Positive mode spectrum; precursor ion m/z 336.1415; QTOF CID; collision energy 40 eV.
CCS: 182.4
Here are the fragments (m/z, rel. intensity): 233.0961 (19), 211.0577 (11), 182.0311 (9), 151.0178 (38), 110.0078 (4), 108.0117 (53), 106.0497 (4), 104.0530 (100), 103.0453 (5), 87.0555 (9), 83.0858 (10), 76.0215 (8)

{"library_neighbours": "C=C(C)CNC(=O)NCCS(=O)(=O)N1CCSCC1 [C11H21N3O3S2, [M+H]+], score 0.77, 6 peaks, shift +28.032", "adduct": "[M+H]+", "formula": "C13H25N3O3S2", "precursor_ion": "C13H26N3O3S2+", "smiles": "O=C(NCCS(=O)(=O)N1CCSCC1)NC1CCCCC1"}
